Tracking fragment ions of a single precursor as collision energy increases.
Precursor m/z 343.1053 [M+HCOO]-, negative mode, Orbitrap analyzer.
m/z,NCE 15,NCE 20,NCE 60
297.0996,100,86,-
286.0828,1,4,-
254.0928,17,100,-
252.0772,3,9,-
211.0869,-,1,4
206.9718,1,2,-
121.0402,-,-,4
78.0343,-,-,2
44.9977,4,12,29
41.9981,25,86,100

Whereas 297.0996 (C15H13N4O3-) is the most intense fragment under gentle conditions, 41.9981 (CNO-) prevails under harsh ones.
FRAGMENTS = 297.0996 C15H13N4O3-, 254.0928 C14H12N3O2-, 41.9981 CNO-
FORMULA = C15H14N4O3
SMILES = NC(=O)c1cccc(C(=O)NC(C(N)=O)c2ccccc2)n1
